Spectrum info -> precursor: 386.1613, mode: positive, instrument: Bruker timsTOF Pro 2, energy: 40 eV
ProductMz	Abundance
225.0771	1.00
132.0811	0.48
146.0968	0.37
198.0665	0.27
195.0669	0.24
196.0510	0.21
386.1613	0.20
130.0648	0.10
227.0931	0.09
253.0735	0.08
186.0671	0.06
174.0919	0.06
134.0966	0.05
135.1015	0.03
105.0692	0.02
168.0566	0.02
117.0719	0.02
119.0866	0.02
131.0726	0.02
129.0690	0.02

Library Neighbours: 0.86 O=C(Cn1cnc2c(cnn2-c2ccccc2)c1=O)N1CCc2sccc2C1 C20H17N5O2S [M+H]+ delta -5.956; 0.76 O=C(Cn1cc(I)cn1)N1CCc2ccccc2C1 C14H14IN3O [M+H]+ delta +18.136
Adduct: [M+H]+
Candidate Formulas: C22H19N5O2 (+0.4 ppm), C16H24ClF4N3O (-1.0 ppm), C14H26ClF2N5OS (+6.6 ppm); 86 CHNOPSFCl formulas within 10 ppm
Formula: C22H19N5O2
Precursor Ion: C22H20N5O2+
Smiles: O=C(Cn1cnc2c(cnn2-c2ccccc2)c1=O)N1CCc2ccccc2C1
Name: 5-[2-oxo-2-(1,2,3,4-tetrahydroisoquinolin-2-yl)ethyl]-1-phenyl-1H,4H,5H-pyrazolo[3,4-d]pyrimidin-4-one
